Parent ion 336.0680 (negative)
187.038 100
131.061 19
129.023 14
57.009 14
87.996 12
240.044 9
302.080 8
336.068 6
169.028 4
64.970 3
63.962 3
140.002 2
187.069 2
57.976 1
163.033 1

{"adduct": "[M-H]-", "neutral_mass": "337.0764", "formula": "C14H16ClN5OS", "precursor_ion": "C14H15ClN5OS-", "rdbe": "9", "smiles": "N(NC(=S)Nc1ccc(C)cc1)C(=O)c1c(Cl)c(C)nn1C", "instrument": "Orbitrap ID-X", "collision_energy": "merged NCE 20/30/60"}
